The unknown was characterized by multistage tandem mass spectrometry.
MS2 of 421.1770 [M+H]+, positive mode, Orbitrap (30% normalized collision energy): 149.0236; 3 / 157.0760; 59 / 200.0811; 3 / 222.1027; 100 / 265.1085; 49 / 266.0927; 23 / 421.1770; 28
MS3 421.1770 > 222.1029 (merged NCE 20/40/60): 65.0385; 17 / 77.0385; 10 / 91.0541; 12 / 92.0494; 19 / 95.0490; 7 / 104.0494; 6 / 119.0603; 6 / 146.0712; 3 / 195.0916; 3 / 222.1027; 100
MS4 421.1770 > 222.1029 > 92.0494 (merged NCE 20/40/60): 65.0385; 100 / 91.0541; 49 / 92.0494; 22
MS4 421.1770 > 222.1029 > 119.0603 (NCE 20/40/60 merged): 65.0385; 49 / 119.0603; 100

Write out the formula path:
C25H21N6O+ -(C11H9N3O)-> C14H12N3+
From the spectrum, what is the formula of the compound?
C25H20N6O
2D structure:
Cn1cc(C=NNC(=O)c2nc(-c3ccccc3)n(-c3ccccc3)n2)c2ccccc21
